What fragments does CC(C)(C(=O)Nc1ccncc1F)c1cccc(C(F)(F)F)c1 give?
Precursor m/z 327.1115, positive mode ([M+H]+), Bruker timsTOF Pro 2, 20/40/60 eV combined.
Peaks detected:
m/z = 327.112 159.042 113.051 187.073 114.040 109.045 96.025
rel_int = 999 978 800 483 152 94 32
Collision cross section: 174.8
